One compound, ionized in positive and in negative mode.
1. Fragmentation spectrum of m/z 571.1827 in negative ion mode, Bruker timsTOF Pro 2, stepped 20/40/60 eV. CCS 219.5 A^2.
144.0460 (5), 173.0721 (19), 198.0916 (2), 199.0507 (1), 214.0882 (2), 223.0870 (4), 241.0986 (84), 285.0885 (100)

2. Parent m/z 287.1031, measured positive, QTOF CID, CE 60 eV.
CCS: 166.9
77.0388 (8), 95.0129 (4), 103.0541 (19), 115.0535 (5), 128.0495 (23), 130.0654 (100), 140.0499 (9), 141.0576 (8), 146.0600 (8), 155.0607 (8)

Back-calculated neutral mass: 286.0950 from 571.1827 as [2M-H]-, 286.0958 from 287.1031 as [M+H]+.
Formula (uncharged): C15H14N2O4
Major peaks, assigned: from the [M+H]+ precursor, 146.0600 C9H8NO+, 140.0499 C10H6N+, 130.0654 C9H8N+, 128.0495 C9H6N+, 77.0388 C6H5+
Tentative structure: O=C(O)C1(C(=O)NCc2cc(=O)[nH]c3ccccc23)CC1
Identity: 1-{[(2-oxo-1,2-dihydroquinolin-4-yl)methyl]carbamoyl}cyclopropane-1-carboxylic acid
